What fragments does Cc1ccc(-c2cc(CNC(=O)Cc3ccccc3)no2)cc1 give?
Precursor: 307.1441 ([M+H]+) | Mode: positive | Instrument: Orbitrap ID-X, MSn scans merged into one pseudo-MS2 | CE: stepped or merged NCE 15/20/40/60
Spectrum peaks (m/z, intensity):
mz_values = [189.1022, 91.0540, 119.0490, 117.0697, 307.1445, 115.0542, 144.0805, 65.0385, 119.0603, 109.0647, 190.0861, 120.0806, 160.0755, 289.1337, 143.0729, 155.0601, 80.0129, 103.0541, 145.0646, 68.0130]
intensity_values = [100, 47, 31, 22, 19, 19, 11, 8, 7, 6, 5, 5, 5, 5, 4, 3, 3, 3, 2, 2]
